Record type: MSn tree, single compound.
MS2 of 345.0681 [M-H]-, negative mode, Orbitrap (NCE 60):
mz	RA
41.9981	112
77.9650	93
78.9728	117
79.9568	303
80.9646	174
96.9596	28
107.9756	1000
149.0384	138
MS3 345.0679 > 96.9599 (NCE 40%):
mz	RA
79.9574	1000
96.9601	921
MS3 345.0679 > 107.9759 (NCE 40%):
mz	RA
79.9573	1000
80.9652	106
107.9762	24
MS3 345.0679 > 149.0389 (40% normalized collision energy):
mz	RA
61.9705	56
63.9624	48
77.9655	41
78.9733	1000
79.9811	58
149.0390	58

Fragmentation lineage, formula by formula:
C14H18ClN2O4S- -(C10H9ClO2)-> C4H9N2O2S-
Assigned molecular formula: C14H19ClN2O4S. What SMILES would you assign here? O=C(O)C(CNS(=O)(=O)N1CCCC1)Cc1ccc(Cl)cc1.
